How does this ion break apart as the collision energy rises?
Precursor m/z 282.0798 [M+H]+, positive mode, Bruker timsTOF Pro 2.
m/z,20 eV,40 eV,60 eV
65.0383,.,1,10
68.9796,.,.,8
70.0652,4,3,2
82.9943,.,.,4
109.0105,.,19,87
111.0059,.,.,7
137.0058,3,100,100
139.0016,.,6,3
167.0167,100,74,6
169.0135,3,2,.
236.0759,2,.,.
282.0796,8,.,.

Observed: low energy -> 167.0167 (C8H7O2S+) base peak; high energy -> 137.0058 (C7H5OS+) base peak.
1. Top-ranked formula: C13H15NO4S
2. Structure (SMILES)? O=C(O)C1CCCN1C(=O)c1cc2c(s1)CCOC2
